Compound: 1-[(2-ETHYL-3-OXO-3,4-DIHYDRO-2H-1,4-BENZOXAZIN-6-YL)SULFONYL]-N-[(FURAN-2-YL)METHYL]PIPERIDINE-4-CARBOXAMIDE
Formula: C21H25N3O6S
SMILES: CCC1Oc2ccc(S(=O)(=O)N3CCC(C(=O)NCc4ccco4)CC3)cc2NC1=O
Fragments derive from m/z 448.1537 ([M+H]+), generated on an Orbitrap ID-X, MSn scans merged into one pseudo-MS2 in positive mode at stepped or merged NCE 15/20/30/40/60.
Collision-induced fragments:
mz;height;Ion
81.033;100;C5H5O+
448.153;13;C21H26N3O6S+
351.101;13;C16H19N2O5S+
53.038;11;C4H5+
194.081;8;
323.106;5;C15H19N2O4S+
240.032;5;C10H10NO4S+
176.071;5;C10H10NO2+
366.111;4;C16H20N3O5S+
204.077;4;
82.065;3;C5H8N+
192.065;3;
